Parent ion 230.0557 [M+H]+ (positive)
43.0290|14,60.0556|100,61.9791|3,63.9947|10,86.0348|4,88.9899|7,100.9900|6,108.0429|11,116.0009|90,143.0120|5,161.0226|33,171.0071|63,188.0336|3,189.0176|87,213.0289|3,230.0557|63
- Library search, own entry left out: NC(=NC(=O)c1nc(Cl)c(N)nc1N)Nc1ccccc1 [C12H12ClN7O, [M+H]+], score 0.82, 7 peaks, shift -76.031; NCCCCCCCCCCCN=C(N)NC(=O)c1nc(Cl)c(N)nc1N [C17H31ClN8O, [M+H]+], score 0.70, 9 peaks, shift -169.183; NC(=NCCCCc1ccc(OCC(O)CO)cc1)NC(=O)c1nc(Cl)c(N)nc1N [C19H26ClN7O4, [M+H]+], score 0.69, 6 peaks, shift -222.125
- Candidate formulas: C9H9F2N3S (-0.4 ppm), C8H11ClF3NO (+1.3 ppm), C11H7N3O3 (-1.4 ppm), C6H8ClN7O (+2.3 ppm), C6H7F4N3O2 (+4.3 ppm); 7 CHNOPSFCl formulas within 5 ppm
- Candidate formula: C6H8ClN7O
- Determine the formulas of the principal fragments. 171.0071 C5H4ClN4O+; 143.0120 C4H4ClN4+; 108.0429 C4H4N4+; 86.0348 C2H4N3O+; 60.0556 CH6N3+; 43.0290 CH3N2+
- Structural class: Diazines / Pyrazines
- Translate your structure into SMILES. NC(N)=NC(=O)c1nc(Cl)c(N)nc1N
- Substance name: Amiloride
- Instrument: Orbitrap ID-X
- Energy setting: stepped or merged NCE 20/30/60
